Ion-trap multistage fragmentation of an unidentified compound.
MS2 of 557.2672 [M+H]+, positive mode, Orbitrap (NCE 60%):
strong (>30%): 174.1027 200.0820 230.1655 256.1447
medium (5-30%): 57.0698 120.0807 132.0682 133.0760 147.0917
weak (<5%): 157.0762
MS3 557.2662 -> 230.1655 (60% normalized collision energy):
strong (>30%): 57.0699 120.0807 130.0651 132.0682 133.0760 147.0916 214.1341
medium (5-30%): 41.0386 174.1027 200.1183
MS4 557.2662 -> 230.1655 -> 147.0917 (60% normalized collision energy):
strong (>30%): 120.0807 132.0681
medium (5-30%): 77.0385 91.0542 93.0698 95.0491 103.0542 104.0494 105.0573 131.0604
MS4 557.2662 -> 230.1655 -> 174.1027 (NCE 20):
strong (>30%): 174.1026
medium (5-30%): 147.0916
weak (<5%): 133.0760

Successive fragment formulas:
C31H34FN6O3+ -(C17H14FN3O3)-> C14H20N3+ -(C5H9N)-> C9H11N2+
C31H34FN6O3+ -(C17H14FN3O3)-> C14H20N3+ -(C4H8)-> C10H12N3+
What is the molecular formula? C31H33FN6O3. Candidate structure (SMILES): Cc1ccc(-n2nc(C(C)(C)C)cc2NC(=O)NCc2cc(F)ccc2Oc2ccc3c(cnn3CCO)c2)cc1. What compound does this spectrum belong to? Pexmetinib.
